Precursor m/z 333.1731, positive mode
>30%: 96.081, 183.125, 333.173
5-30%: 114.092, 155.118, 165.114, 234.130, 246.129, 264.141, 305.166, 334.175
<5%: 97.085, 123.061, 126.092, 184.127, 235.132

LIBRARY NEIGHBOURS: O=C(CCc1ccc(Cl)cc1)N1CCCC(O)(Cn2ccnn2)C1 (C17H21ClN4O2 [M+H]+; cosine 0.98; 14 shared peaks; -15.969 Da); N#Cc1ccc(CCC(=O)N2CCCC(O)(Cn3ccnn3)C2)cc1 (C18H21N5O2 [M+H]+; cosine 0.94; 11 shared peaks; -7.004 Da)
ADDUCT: [M+H]+
NEUTRAL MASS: 332.1649
CANDIDATE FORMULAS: C12H24F4N4S (+0.1 ppm), C17H21FN4O2 (+2.9 ppm), C13H27ClF2N2O3 (-6.0 ppm), C22H21FN2 (-9.2 ppm), C16H29ClN2OS (-9.3 ppm); 39 CHNOPSFCl formulas within 10 ppm
FORMULA: C17H21FN4O2
GROUPS: amide, alcohol, benzene ring, piperidine, aryl fluoride
SMILES: O=C(CCc1ccc(F)cc1)N1CCCC(O)(Cn2ccnn2)C1
INSTRUMENT: Bruker timsTOF Pro 2
COLLISION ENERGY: 20 eV
CCS: 169.5
